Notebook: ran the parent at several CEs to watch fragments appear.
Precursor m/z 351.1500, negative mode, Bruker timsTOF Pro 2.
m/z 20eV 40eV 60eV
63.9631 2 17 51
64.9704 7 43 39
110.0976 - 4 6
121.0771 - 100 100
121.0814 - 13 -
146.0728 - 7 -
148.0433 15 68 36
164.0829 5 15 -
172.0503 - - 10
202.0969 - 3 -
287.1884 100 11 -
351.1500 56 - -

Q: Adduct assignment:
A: [M-H]-
Q: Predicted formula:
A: C16H24N4O3S
Q: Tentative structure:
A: O=C(c1ccc(N(C)C)nc1)N1CC(S(=O)(=O)NC2CCCC2)C1
